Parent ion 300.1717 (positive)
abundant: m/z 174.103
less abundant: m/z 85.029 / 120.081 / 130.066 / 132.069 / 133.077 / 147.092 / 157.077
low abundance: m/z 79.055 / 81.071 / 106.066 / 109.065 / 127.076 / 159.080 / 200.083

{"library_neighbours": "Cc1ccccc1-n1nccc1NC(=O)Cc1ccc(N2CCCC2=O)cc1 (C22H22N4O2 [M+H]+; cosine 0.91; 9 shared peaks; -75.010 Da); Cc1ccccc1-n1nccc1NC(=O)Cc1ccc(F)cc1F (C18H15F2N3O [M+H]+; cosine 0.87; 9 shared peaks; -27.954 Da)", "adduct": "[M+H]+", "neutral_mass": "299.1634", "candidate_formulas": "C10H21N9S (+1.2 ppm), C17H21N3O2 (+3.5 ppm), C11H23F2N3O4 (-4.1 ppm), C14H25ClF3N (+5.6 ppm); 22 CHNOPSFCl formulas within 10 ppm", "formula": "C17H21N3O2", "smiles": "Cc1ccccc1-n1nccc1NC(=O)CCC1CCCO1", "name": "N-[1-(2-methylphenyl)-1H-pyrazol-5-yl]-3-(oxolan-2-yl)propanamide", "instrument": "Bruker timsTOF Pro 2", "collision_energy": "40 eV", "ccs": "164.8"}
